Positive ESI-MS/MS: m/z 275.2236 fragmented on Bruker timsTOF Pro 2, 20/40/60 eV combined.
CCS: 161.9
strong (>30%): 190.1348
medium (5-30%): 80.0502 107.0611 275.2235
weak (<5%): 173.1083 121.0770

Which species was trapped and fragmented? [M+H]+. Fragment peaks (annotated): 190.1348 C11H16N3+; 107.0611 C6H7N2+; 80.0502 C5H6N+. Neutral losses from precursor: C5H11N (piperidine) to 190.1348. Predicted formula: C16H26N4. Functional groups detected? tertiary amine, aniline nitrogen, pyridine, piperidine. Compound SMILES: Nc1cc(CN2CCCC(N3CCCCC3)C2)ccn1.
